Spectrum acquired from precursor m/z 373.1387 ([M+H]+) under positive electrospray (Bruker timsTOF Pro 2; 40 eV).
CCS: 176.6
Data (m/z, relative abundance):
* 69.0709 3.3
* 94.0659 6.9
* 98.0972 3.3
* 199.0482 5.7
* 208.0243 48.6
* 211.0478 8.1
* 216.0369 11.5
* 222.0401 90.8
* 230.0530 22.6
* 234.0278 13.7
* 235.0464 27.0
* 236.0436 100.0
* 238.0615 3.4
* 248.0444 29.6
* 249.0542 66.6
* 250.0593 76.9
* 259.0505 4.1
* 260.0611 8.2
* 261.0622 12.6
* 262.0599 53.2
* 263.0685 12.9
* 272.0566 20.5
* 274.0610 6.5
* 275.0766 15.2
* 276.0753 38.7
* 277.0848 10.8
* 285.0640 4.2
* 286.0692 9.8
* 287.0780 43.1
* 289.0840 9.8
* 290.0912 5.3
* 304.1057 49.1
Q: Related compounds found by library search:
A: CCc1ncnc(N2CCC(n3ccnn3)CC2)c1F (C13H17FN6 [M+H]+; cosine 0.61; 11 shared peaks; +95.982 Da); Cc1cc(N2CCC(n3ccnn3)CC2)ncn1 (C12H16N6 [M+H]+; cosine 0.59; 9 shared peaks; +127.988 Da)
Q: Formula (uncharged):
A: C18H15F3N6
Q: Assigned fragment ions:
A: 304.1057 C16H13F3N3+; 262.0599 C13H7F3N3+; 250.0593 C12H7F3N3+; 236.0436 C11H5F3N3+; 222.0401 C11H5F3N2+
Q: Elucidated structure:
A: N#Cc1cnc2c(F)c(F)c(F)cc2c1N1CCC(Cn2ccnn2)CC1
Q: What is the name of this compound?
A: 6,7,8-trifluoro-4-{4-[(1H-1,2,3-triazol-1-yl)methyl]piperidin-1-yl}quinoline-3-carbonitrile
